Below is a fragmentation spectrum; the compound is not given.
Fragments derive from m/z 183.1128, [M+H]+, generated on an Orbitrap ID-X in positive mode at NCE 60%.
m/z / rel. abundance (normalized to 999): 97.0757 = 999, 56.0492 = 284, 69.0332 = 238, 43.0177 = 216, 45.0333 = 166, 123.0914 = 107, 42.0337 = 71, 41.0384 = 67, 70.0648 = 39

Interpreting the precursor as [M+H]+ gives M = 183.1128 - 1.0073, i.e. 182.1055 Da.
Entry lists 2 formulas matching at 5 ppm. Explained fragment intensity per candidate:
C9H14N2O2 0.0 ppm, 100%
C4H15ClN6 +4.7 ppm, 0%
m/z 97.0757 cannot arise from C4H15ClN6, but from C9H14N2O2 it is readily C5H9N2+.
best_formula=C9H14N2O2 ppm_error=0.0 rdbe=4
Sub-formulas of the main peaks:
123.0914 C7H11N2+, loss of acetic acid (C2H4O2)
97.0757 C5H9N2+, loss of C4H6O2
69.0332 C4H5O+, loss of C5H10N2O
45.0333 C2H5O+, loss of C7H10N2O
43.0177 C2H3O+, loss of C7H12N2O
41.0384 C3H5+, loss of C6H10N2O2
Portions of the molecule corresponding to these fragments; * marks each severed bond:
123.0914 *C(C)n1nc(C)cc1C
97.0757 *n1nc(C)cc1C
69.0332 *C(=O)CC(*)C
All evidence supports C9H14N2O2 with the connectivity C(C(=O)O)C(C)n1nc(C)cc1C.
